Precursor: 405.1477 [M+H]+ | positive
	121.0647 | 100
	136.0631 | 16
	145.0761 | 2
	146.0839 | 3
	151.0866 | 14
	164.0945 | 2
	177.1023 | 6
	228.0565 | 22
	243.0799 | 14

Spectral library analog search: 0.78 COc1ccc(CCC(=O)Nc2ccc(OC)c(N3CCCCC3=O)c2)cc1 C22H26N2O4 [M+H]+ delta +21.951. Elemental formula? C20H24N2O5S. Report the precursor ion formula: C20H25N2O5S+. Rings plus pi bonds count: 10. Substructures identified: amide, methoxy, aniline nitrogen, sulfonamide, benzene ring. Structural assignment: COc1ccc(CCC(=O)Nc2cc(N3CCCS3(=O)=O)ccc2OC)cc1. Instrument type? Orbitrap ID-X. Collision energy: NCE 60.
